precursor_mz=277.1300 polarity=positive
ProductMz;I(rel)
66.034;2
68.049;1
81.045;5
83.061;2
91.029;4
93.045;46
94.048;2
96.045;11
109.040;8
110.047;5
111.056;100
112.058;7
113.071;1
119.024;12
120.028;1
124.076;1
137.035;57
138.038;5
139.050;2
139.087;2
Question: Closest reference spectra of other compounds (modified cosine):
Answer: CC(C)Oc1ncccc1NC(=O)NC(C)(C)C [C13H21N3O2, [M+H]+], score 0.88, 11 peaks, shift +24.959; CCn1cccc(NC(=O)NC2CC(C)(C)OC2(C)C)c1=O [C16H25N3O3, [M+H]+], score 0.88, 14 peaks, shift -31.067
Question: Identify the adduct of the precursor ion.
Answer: [M+H]+
Question: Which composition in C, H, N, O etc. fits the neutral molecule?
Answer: C13H16N4O3
Question: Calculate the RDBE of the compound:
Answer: 8
Question: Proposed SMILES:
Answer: CCOc1ncccc1NC(=O)NCc1cc(C)no1
Question: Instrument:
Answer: Bruker timsTOF Pro 2
Question: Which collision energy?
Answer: 40 eV
Question: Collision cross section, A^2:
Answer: 163.2
